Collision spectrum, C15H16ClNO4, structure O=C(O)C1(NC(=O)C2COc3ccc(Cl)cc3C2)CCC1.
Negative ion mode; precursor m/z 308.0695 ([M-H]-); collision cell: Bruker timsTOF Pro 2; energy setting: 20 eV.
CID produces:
mz,intensity,formula
114.057,100,C5H8NO2-
308.069,98,C15H15ClNO4-
195.022,22,C10H8ClO2-
264.079,17,C14H15ClNO2-
167.027,15,C9H8ClO-
140.036,5,C6H6NO3-
193.006,4,C10H6ClO2-
CCS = 177.2
